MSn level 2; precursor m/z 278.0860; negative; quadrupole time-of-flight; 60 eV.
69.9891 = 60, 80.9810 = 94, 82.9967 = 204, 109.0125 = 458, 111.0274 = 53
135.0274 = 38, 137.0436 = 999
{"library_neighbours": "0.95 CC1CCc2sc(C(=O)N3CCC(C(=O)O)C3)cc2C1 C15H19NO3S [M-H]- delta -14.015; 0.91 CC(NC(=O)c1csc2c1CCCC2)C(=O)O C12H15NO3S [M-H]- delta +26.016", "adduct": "[M-H]-", "neutral_mass": "279.0929", "formula": "C14H17NO3S", "smiles": "O=C(O)C1CCN(C(=O)c2cc3c(s2)CCCC3)C1"}
